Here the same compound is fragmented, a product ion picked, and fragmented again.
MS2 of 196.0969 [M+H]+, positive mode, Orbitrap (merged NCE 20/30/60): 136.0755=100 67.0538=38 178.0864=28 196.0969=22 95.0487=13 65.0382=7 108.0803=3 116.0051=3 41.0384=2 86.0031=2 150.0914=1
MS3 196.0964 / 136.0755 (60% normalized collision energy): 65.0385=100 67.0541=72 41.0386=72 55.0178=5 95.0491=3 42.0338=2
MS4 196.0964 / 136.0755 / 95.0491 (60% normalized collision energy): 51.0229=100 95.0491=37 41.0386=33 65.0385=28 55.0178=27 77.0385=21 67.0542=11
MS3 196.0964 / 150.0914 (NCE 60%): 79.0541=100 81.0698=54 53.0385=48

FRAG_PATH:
C10H14NO3+, minus C2H4O2 gives C8H10NO+, minus C2H3N gives C6H7O+
C10H14NO3+, minus CH2O2 gives C9H12NO+
FORMULA	C10H13NO3
SMILES	Cc1nc2c(o1)CCCC2CC(=O)O
NAME	2-(2-methyl-4,5,6,7-tetrahydro-1,3-benzoxazol-4-yl)acetic acid
